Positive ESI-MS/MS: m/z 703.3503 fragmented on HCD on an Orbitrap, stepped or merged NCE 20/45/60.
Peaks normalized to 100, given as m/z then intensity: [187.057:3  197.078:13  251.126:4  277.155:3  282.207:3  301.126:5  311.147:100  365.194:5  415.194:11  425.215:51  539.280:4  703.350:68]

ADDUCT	[M+Na]+
FORMULA	C32H56O15
RDBE	5
CLASS	Peptidomimetics / Depsipeptides
SMILES	CCC(C)C(OC(C)=O)C(=O)OC(C(=O)OC(C(=O)OC(C(=O)OCC(O)C(O)C(O)C(O)CO)C(C)CC)C(C)CC)C(C)CC
